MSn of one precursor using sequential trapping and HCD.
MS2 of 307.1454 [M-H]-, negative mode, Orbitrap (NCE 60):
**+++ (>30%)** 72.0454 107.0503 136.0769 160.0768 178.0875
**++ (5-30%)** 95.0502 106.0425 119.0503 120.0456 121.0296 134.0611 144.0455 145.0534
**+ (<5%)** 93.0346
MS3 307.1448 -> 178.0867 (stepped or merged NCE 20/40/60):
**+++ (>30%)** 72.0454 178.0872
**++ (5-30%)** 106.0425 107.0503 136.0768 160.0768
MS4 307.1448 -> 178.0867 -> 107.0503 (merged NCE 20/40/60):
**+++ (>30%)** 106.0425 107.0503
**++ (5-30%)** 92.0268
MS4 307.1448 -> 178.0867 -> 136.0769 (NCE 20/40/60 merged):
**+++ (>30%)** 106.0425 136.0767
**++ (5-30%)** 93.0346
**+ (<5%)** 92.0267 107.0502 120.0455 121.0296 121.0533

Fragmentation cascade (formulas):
C19H19N2O2- -(C9H7N)-> C10H12NO2- -(C3H5NO)-> C7H7O-
C19H19N2O2- -(C9H7N)-> C10H12NO2- -(C2H2O)-> C8H10NO-
1. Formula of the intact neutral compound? C19H20N2O2
2. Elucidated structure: CN(Cc1cccc(O)c1)C(=O)CCc1c[nH]c2ccccc12
